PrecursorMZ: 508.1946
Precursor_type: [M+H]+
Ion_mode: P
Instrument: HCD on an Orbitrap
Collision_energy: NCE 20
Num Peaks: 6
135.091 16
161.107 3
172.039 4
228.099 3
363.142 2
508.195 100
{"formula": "C27H24F3N5O2", "groups": "amide, tertiary amine, aniline nitrogen, benzene ring, pyridine, piperazine, furan", "smiles": "O=C(Nc1cc(C(F)(F)F)ccc1N1CCN(Cc2ccccn2)CC1)c1ccc(-c2ccncc2)o1", "name": "SPHINX31"}
